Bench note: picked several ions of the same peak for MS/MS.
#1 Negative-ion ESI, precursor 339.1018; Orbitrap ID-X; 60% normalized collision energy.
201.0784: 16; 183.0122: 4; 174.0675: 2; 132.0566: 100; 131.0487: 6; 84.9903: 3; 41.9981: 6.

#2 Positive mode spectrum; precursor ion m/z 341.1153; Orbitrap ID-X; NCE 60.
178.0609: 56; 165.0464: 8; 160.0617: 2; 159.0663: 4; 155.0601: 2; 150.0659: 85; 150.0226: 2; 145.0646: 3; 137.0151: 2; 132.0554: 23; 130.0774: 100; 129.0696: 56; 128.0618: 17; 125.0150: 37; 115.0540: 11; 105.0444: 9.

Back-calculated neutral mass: 340.1091 from 339.1018 as [M-H]-, 340.1080 from 341.1153 as [M+H]+.
Formula	C18H17ClN4O
Fragments	from the [M-H]- precursor, 201.0784 C10H9N4O-, 132.0566 C7H6N3-, 131.0487 C7H5N3-, 41.9981 CNO-
Smiles	Cc1nc2nccc(C(=O)NC3CC(c4ccc(Cl)cc4)C3)c2[nH]1
